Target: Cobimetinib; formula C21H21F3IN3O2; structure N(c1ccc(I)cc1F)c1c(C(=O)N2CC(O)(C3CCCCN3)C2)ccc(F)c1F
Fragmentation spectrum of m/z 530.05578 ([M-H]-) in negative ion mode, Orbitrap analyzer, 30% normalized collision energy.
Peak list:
530.05255 ... 4
510.04657 ... 4
404.97003 ... 20
402.95404 ... 3
389.96020 ... 4
384.96398 ... 73
369.94617 ... 4
327.94266 ... 4
293.10961 ... 16
273.10335 ... 7
235.93709 ... 96
182.04215 ... 4
126.90482 ... 100
